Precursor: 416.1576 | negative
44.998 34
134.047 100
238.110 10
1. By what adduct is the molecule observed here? [M+HCOO]-
2. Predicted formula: C18H21N5O4
3. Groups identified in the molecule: alcohol, benzene ring, imidazole, pyrimidine
4. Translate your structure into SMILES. OCC1OC(n2cnc3c(NCCc4ccccc4)ncnc32)C(O)C1O
5. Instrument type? Orbitrap ID-X
6. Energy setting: NCE 60
